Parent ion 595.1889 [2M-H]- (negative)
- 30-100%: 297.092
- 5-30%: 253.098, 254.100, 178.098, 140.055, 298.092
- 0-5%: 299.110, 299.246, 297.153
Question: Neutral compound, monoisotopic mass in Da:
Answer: 298.0987
Question: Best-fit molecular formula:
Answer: C13H18N2O4S
Question: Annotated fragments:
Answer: 297.092 C13H17N2O4S-, 140.055 C7H10NS-
Question: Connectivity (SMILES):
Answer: C1CN(C(=O)c2sc(CCC)nc2C)CC(C(=O)O)O1
Question: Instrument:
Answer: Bruker timsTOF Pro 2
Question: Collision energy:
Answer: 20/40/60 eV combined
Question: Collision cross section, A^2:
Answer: 238.3
